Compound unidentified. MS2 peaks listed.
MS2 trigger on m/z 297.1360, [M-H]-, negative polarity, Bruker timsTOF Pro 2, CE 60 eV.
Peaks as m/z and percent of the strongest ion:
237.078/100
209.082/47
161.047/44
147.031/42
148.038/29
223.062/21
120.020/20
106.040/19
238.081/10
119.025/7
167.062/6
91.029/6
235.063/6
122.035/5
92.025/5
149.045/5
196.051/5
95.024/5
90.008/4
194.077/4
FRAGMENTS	237.078 C13H9N4O-, 209.082 C12H9N4-, 161.047 C7H5N4O-
FORMULA	C16H18N4O2
SMILES	Cc1noc2ncnc(NC(CCCO)c3ccccc3)c12
